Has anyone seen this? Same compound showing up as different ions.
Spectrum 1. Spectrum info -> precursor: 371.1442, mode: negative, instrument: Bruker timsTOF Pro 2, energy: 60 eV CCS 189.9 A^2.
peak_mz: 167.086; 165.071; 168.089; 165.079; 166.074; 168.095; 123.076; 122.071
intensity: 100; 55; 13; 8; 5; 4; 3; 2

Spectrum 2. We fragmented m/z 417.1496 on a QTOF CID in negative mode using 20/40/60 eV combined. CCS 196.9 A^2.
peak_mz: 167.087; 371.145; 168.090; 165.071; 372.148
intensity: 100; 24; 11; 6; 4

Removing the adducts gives 372.1515 from 371.1442 as [M-H]-, 372.1514 from 417.1496 as [M+HCOO]-.
- Which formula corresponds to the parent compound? C20H24N2O3S
- Major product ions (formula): from the [M-H]- precursor, 168.095 C13H12-, 167.086 C13H11-, 165.071 C13H9-
- Structure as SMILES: O=C(NCCN1CCS(=O)(=O)CC1)C(c1ccccc1)c1ccccc1
- What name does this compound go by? N-[2-(1,1-dioxo-1lambda6-thiomorpholin-4-yl)ethyl]-2,2-diphenylacetamide
